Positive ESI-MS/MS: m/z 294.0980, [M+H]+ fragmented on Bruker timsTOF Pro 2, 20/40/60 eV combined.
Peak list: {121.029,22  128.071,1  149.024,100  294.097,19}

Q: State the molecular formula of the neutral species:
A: C14H15NO6
Q: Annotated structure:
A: O=C(c1ccc2c(c1)OCO2)N1CCC(O)(C(=O)O)CC1
